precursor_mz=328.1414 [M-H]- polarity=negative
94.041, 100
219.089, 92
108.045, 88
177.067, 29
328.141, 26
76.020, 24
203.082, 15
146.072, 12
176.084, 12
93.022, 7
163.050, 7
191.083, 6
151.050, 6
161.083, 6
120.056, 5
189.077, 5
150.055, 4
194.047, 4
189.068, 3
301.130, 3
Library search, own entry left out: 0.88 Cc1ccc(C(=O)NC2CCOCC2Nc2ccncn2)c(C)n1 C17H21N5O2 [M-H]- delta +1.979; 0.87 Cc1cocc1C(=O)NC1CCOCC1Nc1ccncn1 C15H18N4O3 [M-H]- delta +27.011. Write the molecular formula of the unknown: C16H19N5O3. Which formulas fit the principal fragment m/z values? 219.089 C10H11N4O2-, 108.045 C6H6NO-, 94.041 C4H4N3-. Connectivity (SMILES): c1(NC2COCCC2NC(=O)c2ccc(OC)nc2)ccncn1. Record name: 6-methoxy-N-[(3S,4S)-3-[(pyrimidin-4-yl)amino]oxan-4-yl]pyridine-3-carboxamide. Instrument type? Bruker timsTOF Pro 2. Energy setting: 40 eV. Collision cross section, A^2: 181.5.
